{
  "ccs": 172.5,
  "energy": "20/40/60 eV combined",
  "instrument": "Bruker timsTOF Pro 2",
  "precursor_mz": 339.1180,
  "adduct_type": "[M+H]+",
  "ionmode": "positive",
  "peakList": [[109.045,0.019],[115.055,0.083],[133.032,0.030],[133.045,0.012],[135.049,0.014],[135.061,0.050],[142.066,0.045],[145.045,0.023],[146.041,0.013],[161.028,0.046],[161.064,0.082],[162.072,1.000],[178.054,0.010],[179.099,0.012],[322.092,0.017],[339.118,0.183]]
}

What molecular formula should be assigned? C16H19FN2O3S. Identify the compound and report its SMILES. O=C(CC1CCS(=O)(=O)C1)NCCc1c[nH]c2cc(F)ccc12.
